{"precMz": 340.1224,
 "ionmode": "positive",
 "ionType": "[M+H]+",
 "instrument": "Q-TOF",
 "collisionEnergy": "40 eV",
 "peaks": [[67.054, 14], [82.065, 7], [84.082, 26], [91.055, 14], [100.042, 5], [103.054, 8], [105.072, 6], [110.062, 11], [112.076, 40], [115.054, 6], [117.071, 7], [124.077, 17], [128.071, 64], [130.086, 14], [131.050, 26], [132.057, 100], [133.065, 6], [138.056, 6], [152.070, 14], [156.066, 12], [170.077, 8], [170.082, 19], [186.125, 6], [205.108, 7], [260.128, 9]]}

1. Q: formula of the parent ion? C16H22NO5S+
2. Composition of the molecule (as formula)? C16H21NO5S
3. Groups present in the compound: carboxylic acid; amide; benzene ring; piperidine
4. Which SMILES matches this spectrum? CS(=O)(=O)C(Cc1ccccc1)C(=O)N1CCC(C(=O)O)CC1
5. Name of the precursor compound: 1-(2-methanesulfonyl-3-phenylpropanoyl)piperidine-4-carboxylic acid
